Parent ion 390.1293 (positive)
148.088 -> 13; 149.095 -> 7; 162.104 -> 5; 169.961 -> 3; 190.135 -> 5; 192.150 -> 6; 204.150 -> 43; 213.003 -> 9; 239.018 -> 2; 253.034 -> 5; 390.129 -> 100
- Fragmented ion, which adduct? [M+H]+
- Deduce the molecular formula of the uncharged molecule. C18H24BrN5
- Annotated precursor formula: C18H25BrN5+
- Fragment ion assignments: 253.034 C11H14BrN2+, 213.003 C8H10BrN2+, 204.150 C12H18N3+, 192.150 C11H18N3+, 190.135 C11H16N3+, 162.104 C9H12N3+, 149.095 C8H11N3+, 148.088 C8H10N3+
- Putative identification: 5-bromo-3-methyl-2-(3-{5H,6H,7H,8H,9H-[1,2,4]triazolo[4,3-a]azepin-3-yl}piperidin-1-yl)pyridine
- Which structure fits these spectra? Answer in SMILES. Cc1cc(Br)cnc1N1CCCC(c2nnc3n2CCCCC3)C1
- Instrument: Bruker timsTOF Pro 2
- Collision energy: stepped 20/40/60 eV
- Collision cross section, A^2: 184.3
